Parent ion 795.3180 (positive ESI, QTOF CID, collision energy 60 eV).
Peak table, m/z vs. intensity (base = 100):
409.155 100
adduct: [2M+Na]+
formula: C21H23FN2O4
name: 2-(2,3-dihydro-1,4-benzodioxin-5-yl)-N-[(3-fluoro-5-methoxyphenyl)methyl]pyrrolidine-1-carboxamide
smiles: COc1cc(F)cc(CNC(=O)N2CCCC2c2cccc3c2OCCO3)c1
